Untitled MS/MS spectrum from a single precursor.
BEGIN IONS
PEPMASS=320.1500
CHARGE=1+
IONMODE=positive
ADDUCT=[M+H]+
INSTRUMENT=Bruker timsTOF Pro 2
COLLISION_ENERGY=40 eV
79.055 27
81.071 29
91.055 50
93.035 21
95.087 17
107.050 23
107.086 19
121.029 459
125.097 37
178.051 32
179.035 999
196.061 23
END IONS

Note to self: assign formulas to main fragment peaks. 179.035 C9H7O4+, 178.051 C9H8NO3+, 125.097 C8H13O+, 121.029 C7H5O2+, 91.055 C7H7+
What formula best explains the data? C17H21NO5
Groups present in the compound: carboxylic acid; amide; benzene ring
2D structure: CC1(NC(=O)c2ccc(OCC(=O)O)cc2)CCOC1C1CC1
